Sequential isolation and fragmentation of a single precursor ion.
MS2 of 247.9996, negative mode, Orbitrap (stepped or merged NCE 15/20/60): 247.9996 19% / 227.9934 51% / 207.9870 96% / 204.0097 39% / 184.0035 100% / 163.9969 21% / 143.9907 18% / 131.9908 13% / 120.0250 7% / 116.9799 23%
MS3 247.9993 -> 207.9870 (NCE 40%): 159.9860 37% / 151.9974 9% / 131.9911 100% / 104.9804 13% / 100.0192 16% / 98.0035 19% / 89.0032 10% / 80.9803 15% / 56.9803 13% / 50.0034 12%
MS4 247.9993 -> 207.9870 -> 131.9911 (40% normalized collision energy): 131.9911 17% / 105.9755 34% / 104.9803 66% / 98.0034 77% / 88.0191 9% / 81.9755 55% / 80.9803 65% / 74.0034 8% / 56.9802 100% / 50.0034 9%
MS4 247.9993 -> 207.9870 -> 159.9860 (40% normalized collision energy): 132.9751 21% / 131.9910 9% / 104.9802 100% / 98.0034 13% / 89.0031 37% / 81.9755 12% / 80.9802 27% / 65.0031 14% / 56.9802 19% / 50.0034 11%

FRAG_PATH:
C9H5F3NO2S- -(F2H2)-> C9H3FNO2S- -(C2HFO2)-> C7H2NS-
C9H5F3NO2S- -(F2H2)-> C9H3FNO2S- -(CHFO)-> C8H2NOS-
adduct: [M-H]-
formula: C9H6F3NO2S
smiles: c1(C(=O)O)cc2sccc2n1CC(F)(F)F
name: 4-(2,2,2-trifluoroethyl)-4H-thieno[3,2-b]pyrrole-5-carboxylic acid
